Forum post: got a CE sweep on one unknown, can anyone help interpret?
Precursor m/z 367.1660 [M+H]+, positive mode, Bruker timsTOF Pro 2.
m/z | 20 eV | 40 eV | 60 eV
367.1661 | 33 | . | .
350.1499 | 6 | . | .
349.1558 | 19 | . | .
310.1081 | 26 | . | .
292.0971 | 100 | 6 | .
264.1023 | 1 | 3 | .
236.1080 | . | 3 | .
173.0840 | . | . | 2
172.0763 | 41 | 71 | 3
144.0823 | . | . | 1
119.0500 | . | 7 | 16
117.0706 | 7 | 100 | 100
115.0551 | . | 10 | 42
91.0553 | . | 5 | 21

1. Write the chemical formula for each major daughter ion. 349.1558 C21H21N2O3+; 292.0971 C18H14NO3+; 172.0763 C11H10NO+; 119.0500 C8H7O+; 91.0553 C7H7+
2. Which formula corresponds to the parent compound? C21H22N2O4
3. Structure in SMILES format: c1(COc2cccc(C(=O)NCC(C)O)c2)ncc(-c2ccccc2C)o1
